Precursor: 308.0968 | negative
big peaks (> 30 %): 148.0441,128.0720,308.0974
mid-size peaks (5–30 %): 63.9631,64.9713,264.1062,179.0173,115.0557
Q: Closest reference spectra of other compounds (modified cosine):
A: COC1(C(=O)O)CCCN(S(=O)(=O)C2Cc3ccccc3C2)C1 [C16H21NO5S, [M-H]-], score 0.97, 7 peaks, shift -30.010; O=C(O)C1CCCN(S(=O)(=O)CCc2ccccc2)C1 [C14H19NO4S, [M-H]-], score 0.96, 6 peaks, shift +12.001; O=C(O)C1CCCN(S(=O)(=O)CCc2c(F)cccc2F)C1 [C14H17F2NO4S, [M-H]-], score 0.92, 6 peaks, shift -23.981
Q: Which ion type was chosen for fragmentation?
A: [M-H]-
Q: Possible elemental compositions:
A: C15H19NO4S (+1.9 ppm), C13H21F2NOS2 (+2.6 ppm), C13H18F3NO2S (+9.8 ppm); 42 CHNOPSFCl formulas within 10 ppm
Q: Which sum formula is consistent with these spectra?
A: C15H19NO4S
Q: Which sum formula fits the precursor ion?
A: C15H18NO4S-
Q: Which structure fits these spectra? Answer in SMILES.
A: O=C(O)C1CCCN(S(=O)(=O)C2Cc3ccccc3C2)C1
Q: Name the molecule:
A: (3R)-1-(2,3-dihydro-1H-indene-2-sulfonyl)piperidine-3-carboxylic acid
Q: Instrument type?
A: Bruker timsTOF Pro 2
Q: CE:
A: 20/40/60 eV combined
Q: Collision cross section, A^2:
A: 171.3
